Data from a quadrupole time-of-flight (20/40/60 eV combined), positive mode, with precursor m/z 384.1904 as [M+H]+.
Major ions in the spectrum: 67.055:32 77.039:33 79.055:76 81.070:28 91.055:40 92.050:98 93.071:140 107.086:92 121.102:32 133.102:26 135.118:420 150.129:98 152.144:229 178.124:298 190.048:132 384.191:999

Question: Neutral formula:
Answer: C19H24F3N3O2
Question: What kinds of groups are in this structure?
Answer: urea, pyridine, trifluoromethyl
Question: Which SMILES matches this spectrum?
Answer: O=C(NCc1cccnc1OCC(F)(F)F)N1CC2CC3CC(C2)CC1C3
Question: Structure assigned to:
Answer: N-{[2-(2,2,2-trifluoroethoxy)pyridin-3-yl]methyl}-4-azatricyclo[4.3.1.1,3,8]undecane-4-carboxamide
